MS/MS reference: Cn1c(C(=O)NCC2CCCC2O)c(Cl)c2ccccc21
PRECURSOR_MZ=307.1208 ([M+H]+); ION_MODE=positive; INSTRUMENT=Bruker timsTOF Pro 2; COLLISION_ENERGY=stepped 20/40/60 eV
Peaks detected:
123.0002 47
131.0497 2
164.0268 16
192.0226 100
221.0483 2
289.1111 13
CCS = 170.1
